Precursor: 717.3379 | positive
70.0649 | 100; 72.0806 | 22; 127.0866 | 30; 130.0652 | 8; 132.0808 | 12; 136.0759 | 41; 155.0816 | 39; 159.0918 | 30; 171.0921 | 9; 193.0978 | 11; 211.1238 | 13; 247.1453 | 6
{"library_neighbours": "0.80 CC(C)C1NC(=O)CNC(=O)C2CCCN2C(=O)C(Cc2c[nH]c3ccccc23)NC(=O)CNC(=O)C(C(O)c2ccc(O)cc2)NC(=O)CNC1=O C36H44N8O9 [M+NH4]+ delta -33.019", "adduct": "[M+H]+", "formula": "C36H44N8O8", "fragments": "159.0918 C10H11N2+, 136.0759 C8H10NO+, 70.0649 C4H8N+", "diagnostic_ions": "159.0918 = tryptophan immonium; 136.0759 = tyrosine immonium; 130.0652 = indolylmethyl (quinolinium); 72.0806 = valine immonium", "smiles": "CC(C)C1NC(=O)CNC(=O)C2CCCN2C(=O)C(Cc2c[nH]c3ccccc23)NC(=O)CNC(=O)C(Cc2ccc(O)cc2)NC(=O)CNC1=O", "name": "Cyclo(glycyltryptophylprolylglycylvalylglycyltyrosyl)", "instrument": "Orbitrap ID-X", "collision_energy": "NCE 60"}
